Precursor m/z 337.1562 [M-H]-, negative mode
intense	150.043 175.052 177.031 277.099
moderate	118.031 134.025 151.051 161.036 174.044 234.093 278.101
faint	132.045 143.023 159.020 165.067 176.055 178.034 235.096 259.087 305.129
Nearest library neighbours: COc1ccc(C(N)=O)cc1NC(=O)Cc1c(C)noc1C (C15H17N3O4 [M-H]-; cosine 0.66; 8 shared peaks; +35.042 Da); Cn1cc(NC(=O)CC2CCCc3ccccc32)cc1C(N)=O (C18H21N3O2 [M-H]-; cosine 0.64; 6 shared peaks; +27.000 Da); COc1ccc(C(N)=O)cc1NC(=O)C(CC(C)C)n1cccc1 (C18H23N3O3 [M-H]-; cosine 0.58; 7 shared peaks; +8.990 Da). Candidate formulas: C20H22N2O3 (+1.3 ppm), C14H28Cl2N4O (-1.6 ppm), C19H27ClO3 (-4.1 ppm), C13H27FN4OS2 (+7.2 ppm), C12H23FN4O6 (+9.8 ppm); 45 CHNOPSFCl formulas within 10 ppm. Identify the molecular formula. C20H22N2O3. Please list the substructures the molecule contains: amide, methoxy, benzene ring. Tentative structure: c1(C(N)=O)ccc(OC)c(NC(=O)CC2CCCc3ccccc32)c1. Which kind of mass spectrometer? Bruker timsTOF Pro 2. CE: 40 eV. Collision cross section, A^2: 188.2.
